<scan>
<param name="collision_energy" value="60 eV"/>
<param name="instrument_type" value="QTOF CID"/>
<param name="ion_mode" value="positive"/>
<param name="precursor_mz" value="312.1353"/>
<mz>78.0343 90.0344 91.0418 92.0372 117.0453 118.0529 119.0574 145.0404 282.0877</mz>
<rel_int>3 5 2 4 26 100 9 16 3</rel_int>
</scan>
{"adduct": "[M+H]+", "candidate_formulas": "C16H22ClNO3 (-2.6 ppm), C17H17N3O3 (+3.3 ppm), C11H19F2N3O5 (-4.0 ppm), C12H18ClN7O (+6.1 ppm); 35 CHNOPSFCl formulas within 10 ppm", "formula": "C17H17N3O3", "fragments": "145.0404 C8H5N2O+, 118.0529 C7H6N2+, 117.0453 C7H5N2+", "smiles": "CCOc1ccc(NC(=O)c2ccn3ccnc3c2)cc1CO"}
